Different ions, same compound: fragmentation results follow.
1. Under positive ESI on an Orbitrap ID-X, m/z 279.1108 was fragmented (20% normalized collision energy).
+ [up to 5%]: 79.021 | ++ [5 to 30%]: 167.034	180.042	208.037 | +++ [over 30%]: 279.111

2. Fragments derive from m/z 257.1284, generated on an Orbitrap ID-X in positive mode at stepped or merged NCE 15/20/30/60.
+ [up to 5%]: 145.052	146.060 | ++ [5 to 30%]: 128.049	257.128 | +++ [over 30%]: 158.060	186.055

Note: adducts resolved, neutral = 256.1216 from 279.1108 as [M+Na]+, 256.1211 from 257.1284 as [M+H]+.
Q: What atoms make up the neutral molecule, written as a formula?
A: C15H16N2O2
Q: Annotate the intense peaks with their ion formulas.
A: from the [M+H]+ precursor, 186.055 C11H8NO2+, 158.060 C10H8NO+, 146.060 C9H8NO+, 128.049 C9H6N+
Q: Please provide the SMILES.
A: C1(C)CN(C(=O)COc2cccc3cccnc23)C1
